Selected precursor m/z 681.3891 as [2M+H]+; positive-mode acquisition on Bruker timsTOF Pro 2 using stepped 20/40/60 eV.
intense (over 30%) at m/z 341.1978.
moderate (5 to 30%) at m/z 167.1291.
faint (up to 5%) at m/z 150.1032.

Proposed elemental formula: C19H24N4O2. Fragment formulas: 341.1978 C19H25N4O2+, 167.1291 C8H15N4+, 150.1032 C8H12N3+. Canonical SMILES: Cn1c(CNC(=O)CC2CCOc3ccccc32)nnc1C1CCC1.
